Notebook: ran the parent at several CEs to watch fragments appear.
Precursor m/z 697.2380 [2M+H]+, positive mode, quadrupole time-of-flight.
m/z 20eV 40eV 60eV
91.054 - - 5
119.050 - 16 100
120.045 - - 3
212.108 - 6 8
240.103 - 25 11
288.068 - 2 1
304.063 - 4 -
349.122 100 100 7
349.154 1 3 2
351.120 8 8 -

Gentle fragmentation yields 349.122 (C17H21N2O4S+) as the main ion, while stronger fragmentation makes 119.050 (C8H7O+) the main ion.
What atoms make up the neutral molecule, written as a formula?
C17H20N2O4S
Candidate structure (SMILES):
COc1ccc(NC(=O)c2cccc(C)c2)cc1S(=O)(=O)N(C)C
